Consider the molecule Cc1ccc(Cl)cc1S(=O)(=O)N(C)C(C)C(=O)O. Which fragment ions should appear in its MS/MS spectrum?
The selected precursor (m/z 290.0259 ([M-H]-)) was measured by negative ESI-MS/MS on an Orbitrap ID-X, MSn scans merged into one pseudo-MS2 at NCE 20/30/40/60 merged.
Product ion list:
63.962 136 O2S-
64.970 199 HO2S-
91.981 28 CH2NO2S-
93.997 102 CH4NO2S-
125.016 999 C7H6Cl-
141.011 27
154.043 143
188.978 954 C7H6ClO2S-
218.004 684 C8H9ClNO2S-
290.025 146 C11H13ClNO4S-
